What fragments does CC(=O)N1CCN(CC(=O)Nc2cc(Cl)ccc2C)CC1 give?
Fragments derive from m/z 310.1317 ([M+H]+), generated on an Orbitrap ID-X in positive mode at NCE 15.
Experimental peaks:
strong (>30%): 141.102 [C7H13N2O+] 268.121 [C13H19ClN3O+] 310.132 [C15H21ClN3O2+]
medium (5-30%): 99.092 [C5H11N2+]
